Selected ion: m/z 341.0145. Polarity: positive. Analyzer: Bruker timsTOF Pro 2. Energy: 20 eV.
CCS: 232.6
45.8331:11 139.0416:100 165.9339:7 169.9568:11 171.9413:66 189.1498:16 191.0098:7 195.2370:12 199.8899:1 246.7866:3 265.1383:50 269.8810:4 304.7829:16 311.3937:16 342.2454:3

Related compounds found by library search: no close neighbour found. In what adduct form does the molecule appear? [M+H]+. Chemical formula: C13H13BrN2O4. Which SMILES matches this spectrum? Cc1oc(CN(C)C(=O)c2cc(Br)c[nH]2)cc1C(=O)O.
